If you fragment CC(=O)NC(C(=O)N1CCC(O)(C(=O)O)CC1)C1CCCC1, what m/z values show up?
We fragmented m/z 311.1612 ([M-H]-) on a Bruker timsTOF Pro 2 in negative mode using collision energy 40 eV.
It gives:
69.0346 3 C4H5O-
98.0614 22 C5H8NO-
141.1034 53 C7H13N2O-
144.0666 100 C6H10NO3-
165.1035 2 C9H13N2O-
166.0880 3 C9H12NO2-
183.1139 45 C9H15N2O2-
195.1140 4 C10H15N2O2-
CCS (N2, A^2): 179.2
